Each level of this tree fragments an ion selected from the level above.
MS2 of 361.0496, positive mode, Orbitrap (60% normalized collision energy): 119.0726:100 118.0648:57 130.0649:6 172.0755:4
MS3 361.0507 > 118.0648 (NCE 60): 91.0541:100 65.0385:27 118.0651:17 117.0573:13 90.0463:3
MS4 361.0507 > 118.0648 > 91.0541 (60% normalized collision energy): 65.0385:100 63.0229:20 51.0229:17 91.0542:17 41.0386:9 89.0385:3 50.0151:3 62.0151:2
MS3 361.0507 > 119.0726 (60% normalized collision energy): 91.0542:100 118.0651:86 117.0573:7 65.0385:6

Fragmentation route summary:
C18H15Cl2N2O2+ -(C10H7Cl2NO2)-> C8H8N+ -(CHN)-> C7H7+
C18H15Cl2N2O2+ -(C10H6Cl2NO2)-> C8H9N+
Precursor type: [M+H]+. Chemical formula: C18H14Cl2N2O2. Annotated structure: c1(Cl)cc(Cl)cc(N2C(=O)CC(N3CCc4ccccc43)C2=O)c1.
